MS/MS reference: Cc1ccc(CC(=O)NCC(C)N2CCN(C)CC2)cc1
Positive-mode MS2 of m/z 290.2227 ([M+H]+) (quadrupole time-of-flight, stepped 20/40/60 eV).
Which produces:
{"ms2": {"77.039": [4.0, "C6H5+"],"79.055": [4.5, "C6H7+"],"101.108": [5.2, "C5H13N2+"],"103.055": [3.9, "C8H7+"],"105.070": [69.4, "C8H9+"],"141.139": [2.1, "C8H17N2+"],"190.124": [100.0, "C12H16NO+"],"290.223": [71.9, "C17H28N3O+"]}}
Ion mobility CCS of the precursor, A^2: 173.8
